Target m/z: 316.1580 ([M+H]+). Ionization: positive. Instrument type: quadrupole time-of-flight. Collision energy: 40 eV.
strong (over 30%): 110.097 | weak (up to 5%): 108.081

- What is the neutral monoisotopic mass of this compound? 315.1495
- Formulas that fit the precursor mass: C8H25N7O2S2 (-1.2 ppm), C16H21N5S (-3.3 ppm), C16H18FN5O (+3.8 ppm), C12H27Cl2N3O2 (+8.5 ppm); 32 CHNOPSFCl formulas within 10 ppm
- Empirical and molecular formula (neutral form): C16H18FN5O
- Interpret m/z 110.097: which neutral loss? C9H7FN4O
- How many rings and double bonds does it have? 10
- Present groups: amide; tertiary amine; pyridine; pyrrolidine; pyrazole; aryl fluoride
- Structure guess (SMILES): O=C(Nc1ccn(-c2ncccc2F)n1)C12CCCN1CCC2
